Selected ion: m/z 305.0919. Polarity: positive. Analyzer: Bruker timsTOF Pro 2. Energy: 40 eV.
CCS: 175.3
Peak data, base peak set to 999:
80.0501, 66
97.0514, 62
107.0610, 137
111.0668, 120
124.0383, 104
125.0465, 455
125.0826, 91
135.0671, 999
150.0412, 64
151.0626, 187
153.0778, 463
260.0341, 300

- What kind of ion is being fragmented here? [M+H]+
- MONOISOTOPIC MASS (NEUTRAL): 304.0839
- Precursor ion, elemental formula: C13H14ClN6O+
- Dominant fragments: 260.0341 C11H7ClN5O+, 150.0412 C5H4N5O+, 125.0826 C5H9N4+, 111.0668 C4H7N4+, 97.0514 C3H5N4+
- m/z 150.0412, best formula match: C5H4N5O+
- Losses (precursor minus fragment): C2H7N (dimethylamine or ethylamine) to 260.0341
- Neutral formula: C13H13ClN6O
- Calculate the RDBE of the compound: 10
- List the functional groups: aniline nitrogen; benzene ring; pyrazole; aryl chloride
- Propose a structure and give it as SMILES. CCNc1n[nH]c(N)c1-c1nc(-c2ccc(Cl)cc2)no1
- Annotated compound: 4-[3-(4-chlorophenyl)-1,2,4-oxadiazol-5-yl]-N3-ethyl-1H-pyrazole-3,5-diamine
